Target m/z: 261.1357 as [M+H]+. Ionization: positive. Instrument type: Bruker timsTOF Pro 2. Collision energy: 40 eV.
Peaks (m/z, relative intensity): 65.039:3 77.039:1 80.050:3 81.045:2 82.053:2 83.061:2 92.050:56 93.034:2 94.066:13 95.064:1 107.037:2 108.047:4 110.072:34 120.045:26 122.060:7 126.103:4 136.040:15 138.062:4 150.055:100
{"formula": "C13H16N4O2", "smiles": "COc1nc(C)ccc1C(=O)N(C)c1ccn(C)n1"}
